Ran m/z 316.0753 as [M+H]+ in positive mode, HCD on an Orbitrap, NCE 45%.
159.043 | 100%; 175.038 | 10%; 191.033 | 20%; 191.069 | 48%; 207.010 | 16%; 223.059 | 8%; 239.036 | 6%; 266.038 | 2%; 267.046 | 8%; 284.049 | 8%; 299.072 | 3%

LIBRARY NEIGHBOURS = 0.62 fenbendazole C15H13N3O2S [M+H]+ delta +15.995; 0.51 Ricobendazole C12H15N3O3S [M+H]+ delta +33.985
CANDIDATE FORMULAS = C15H10F5NO (-0.7 ppm), C15H13N3O3S (+0.8 ppm), C15H11ClFN5 (-2.2 ppm), C11H17F3NO2PS (+3.3 ppm); 33 CHNOPSFCl formulas within 5 ppm
FORMULA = C15H13N3O3S
FRAGMENTS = 284.049 C14H10N3O2S+, 267.046 C14H9N3OS+, 239.036 C9H9N3O3S+, 207.010 C8H5N3O2S+, 191.069 C9H9N3O2+, 175.038 C8H5N3O2+, 159.043 C8H5N3O+
RDBE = 11
GROUPS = methoxy, carbamate, benzene ring, imidazole
SMILES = COC(=O)Nc1nc2ccc([S+]([O-])c3ccccc3)cc2[nH]1
NAME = [2-(methoxycarbonylamino)-1H-benzimidazol-5-yl]-oxido-phenylsulfanium
